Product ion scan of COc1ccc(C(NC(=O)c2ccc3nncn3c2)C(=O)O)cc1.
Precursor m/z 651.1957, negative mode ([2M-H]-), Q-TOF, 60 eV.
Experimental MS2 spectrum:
118.0407 19 C6H4N3-
148.0510 3 C7H6N3O-
222.0678 3
248.0720 2
249.0788 2 C14H9N4O-
266.0814 100
281.1061 13 C15H13N4O2-
